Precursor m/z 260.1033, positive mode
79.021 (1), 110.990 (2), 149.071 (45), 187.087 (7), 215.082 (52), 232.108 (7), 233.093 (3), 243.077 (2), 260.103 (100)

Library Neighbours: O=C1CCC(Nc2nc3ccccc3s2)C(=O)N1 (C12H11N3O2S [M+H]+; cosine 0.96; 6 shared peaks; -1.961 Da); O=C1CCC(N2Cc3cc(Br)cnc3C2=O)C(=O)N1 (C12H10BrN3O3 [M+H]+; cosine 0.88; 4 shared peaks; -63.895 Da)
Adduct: [M+H]+
Formula: C13H13N3O3
Precursor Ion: C13H14N3O3+
Groups: imide, benzene ring
Smiles: Cc1ccc2oc(NC3CCC(=O)NC3=O)nc2c1
Instrument: Orbitrap ID-X
Collision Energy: NCE 20
